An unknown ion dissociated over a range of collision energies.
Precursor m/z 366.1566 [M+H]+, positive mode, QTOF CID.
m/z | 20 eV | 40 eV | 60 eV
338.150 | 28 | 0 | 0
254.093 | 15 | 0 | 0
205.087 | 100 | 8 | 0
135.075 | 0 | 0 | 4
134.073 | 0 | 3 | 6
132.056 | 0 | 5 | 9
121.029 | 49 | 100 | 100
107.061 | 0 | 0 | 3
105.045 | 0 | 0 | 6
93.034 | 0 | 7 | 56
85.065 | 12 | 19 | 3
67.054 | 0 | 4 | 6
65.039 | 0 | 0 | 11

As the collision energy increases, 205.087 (C12H13O3+) gives way to 121.029 (C7H5O2+) as the dominant ion.
Formula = C19H19N5O3
Smiles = O=C(Nc1ccc(-n2cnnn2)cc1)c1ccc(OCC2CCCO2)cc1
